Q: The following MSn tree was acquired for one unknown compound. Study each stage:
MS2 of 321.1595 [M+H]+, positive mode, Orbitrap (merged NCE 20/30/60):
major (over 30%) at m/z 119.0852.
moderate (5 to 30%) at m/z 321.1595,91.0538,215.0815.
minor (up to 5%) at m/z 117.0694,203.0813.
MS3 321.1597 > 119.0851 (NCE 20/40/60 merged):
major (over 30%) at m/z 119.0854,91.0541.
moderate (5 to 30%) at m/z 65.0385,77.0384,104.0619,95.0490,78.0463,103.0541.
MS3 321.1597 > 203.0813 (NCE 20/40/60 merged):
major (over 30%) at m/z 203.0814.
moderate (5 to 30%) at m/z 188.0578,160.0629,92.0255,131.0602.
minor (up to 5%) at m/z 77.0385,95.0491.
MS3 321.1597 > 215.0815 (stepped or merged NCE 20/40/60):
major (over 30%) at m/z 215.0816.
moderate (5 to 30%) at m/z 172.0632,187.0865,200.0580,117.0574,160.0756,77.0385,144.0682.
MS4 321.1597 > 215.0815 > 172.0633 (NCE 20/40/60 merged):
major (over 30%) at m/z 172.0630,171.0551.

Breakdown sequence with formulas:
C20H21N2O2+ -(C11H10N2O2)-> C9H11+
C20H21N2O2+ -(C9H10)-> C11H11N2O2+
C20H21N2O2+ -(C8H10)-> C12H11N2O2+ -(C2H3O)-> C10H8N2O+
Question: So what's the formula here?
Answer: C20H20N2O2
Question: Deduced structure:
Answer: c1c(OC)cccc1-c1ccc(=O)n(Cc2cc(C)ccc2C)n1
